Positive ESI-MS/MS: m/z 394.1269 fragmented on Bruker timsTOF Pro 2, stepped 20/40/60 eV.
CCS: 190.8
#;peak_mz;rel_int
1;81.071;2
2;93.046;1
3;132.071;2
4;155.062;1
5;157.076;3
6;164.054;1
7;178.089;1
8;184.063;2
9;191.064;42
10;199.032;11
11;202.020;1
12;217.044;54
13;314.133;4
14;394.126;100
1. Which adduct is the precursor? [M+H]+
2. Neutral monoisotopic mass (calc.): 393.1181
3. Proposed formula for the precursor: C18H24N3O3S2+
4. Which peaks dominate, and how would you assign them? 314.133 C17H20N3OS+; 217.044 C11H9N2OS+; 199.032 C11H7N2S+; 191.064 C10H11N2S+
5. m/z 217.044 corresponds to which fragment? C11H9N2OS+
6. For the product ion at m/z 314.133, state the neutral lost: CH4O2S
7. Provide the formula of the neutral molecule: C18H23N3O3S2
8. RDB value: 9
9. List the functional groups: urea; pyridine; thiophene
10. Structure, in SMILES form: Cc1cc(-c2ncccc2NC(=O)NC2CCC(S(C)(=O)=O)CC2)cs1
